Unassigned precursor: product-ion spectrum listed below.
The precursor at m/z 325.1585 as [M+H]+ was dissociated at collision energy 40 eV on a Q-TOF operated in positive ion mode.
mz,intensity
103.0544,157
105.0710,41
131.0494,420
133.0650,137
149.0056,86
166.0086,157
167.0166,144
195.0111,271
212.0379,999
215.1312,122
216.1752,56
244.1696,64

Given [M+H]+, one obtains M = 325.1585 - 1.0073 = 324.1512 Da.
40 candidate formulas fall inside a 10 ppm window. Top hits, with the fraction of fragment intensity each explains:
C14H18F2N6O +0.6 ppm, 86%
C16H24N2O3S +1.4 ppm, 98%
C14H26F2N2S2 +2.1 ppm, 48%
C16H21FN2O4 +8.3 ppm, 38%
C12H20N8OS +9.7 ppm, 30%
Fragment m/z 244.1696 (C16H22NO+) is derivable from C16H24N2O3S only; C14H18F2N6O lacks the atoms for it.
Fragment-based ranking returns C16H24N2O3S; error = +1.4 ppm, RDBE = 6.
Interpretation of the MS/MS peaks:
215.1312 C14H17NO+, loss of C2H8NO2S
212.0379 C9H10NO3S+, loss of C7H15N
195.0111 C9H7O3S+, loss of C7H18N2
167.0166 C8H7O2S+, loss of C8H18N2O
166.0086 C8H6O2S+, loss of C8H19N2O
149.0056 C8H5OS+, loss of C8H20N2O2
133.0650 C9H9O+, loss of C7H16N2O2S
131.0494 C9H7O+, loss of C7H18N2O2S
103.0544 C8H7+, loss of C8H18N2O3S
Putative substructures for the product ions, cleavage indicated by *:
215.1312 *c1cc(C(=O)N2CCCCC2*)c(C)cc1C
212.0379 *C(=O)c1cc(S(N)(=O)=O)c(C)cc1C
195.0111 *C(=O)c1cc(S(*)(=O)=O)c(C)cc1C
167.0166 *c1cc(S(*)(=O)=O)c(C)cc1C
The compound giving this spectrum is 5-(2-ethylpiperidine-1-carbonyl)-2,4-dimethylbenzene-1-sulfonamide, C16H24N2O3S, SMILES CCC1CCCCN1C(=O)c1cc(S(N)(=O)=O)c(C)cc1C.
